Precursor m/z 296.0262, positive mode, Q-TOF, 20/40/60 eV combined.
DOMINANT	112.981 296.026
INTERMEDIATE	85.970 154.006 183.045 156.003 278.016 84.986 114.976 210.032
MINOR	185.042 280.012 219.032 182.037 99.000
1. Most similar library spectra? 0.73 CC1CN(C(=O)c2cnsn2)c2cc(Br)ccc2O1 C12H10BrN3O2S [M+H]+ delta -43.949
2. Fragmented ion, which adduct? [M+H]+
3. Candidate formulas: C5H9F4N5OS2 (+1.6 ppm), C12H10ClN3O2S (+2.4 ppm), C8H8F2N3O5P (+6.6 ppm), C7H10FN5O3S2 (-6.7 ppm); 61 CHNOPSFCl formulas within 10 ppm
4. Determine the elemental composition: C12H10ClN3O2S
5. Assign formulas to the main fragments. 278.016 C12H9ClN3OS+, 210.032 C10H9ClNO2+, 154.006 C7H5ClNO+, 112.981 C3HN2OS+, 84.986 C2HN2S+
6. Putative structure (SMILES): CC1CN(C(=O)c2cnsn2)c2cccc(Cl)c2O1
7. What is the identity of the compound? 8-chloro-2-methyl-4-(1,2,5-thiadiazole-3-carbonyl)-3,4-dihydro-2H-1,4-benzoxazine
